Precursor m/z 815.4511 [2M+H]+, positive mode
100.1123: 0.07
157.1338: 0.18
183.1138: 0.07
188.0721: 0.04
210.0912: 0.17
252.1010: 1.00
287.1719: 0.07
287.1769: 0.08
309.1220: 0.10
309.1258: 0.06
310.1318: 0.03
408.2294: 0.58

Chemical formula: C24H29N3O3. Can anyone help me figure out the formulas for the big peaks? 408.2294 C24H30N3O3+, 252.1010 C16H14NO2+, 157.1338 C8H17N2O+. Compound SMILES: O=C(CC(NC(=O)c1ccccc1)c1ccccc1)NCC(=O)NC1CCCCC1. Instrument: Bruker timsTOF Pro 2. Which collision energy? 40 eV. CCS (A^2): 283.5.
